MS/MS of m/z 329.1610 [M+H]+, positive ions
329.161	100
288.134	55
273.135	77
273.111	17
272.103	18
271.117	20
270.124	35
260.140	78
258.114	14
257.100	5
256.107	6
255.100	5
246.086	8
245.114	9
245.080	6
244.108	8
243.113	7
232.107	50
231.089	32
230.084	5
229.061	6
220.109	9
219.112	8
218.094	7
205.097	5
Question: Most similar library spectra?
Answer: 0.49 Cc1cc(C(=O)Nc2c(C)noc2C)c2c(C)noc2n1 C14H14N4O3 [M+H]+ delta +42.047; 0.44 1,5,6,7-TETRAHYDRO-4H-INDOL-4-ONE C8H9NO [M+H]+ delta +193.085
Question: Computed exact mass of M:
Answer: 328.1535
Question: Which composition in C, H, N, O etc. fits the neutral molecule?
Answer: C17H20N4O3
Question: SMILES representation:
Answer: CCc1onc(C)c1NC(=O)c1cc(C(C)C)nc2onc(C)c12
Question: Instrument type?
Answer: Bruker timsTOF Pro 2
Question: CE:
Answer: 20 eV
Question: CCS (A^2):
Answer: 173.4
